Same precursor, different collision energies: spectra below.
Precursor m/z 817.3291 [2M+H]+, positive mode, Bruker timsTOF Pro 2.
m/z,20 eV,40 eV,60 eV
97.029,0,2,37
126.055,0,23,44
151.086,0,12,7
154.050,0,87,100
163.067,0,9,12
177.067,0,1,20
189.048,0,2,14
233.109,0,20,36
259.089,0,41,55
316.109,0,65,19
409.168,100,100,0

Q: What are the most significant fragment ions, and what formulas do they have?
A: 316.109 C16H15FN3O3+, 163.067 C9H8FN2+, 154.050 C7H8NO3+, 151.086 C8H11N2O+, 126.055 C6H8NO2+, 97.029 C5H5O2+
Q: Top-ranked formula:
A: C22H21FN4O3
Q: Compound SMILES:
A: O=C(CNC(=O)C1CCOC1c1cnn(-c2ccccc2F)c1)Nc1ccccc1
